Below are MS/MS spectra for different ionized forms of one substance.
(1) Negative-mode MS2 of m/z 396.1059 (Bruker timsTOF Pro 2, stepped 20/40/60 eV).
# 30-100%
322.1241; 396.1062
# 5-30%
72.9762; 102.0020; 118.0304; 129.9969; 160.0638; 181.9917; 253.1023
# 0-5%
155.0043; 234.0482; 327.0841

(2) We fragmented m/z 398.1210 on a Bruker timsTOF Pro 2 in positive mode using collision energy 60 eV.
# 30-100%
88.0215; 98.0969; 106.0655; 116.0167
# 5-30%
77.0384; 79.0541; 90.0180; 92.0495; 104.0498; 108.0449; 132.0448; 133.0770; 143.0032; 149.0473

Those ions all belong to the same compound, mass 397.1132 from 396.1059 as [M-H]-; 397.1137 from 398.1210 as [M+H]+.
1. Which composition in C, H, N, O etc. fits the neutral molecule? C17H23N3O4S2
2. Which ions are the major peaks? from the [M+H]+ precursor, 116.0167 C4H6NOS+, 106.0655 C7H8N+, 98.0969 C6H12N+, 92.0495 C6H6N+, 88.0215 C3H6NS+
3. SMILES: CC1CCN(S(=O)(=O)c2ccc(NC(=O)CN3CSCC3=O)cc2)CC1
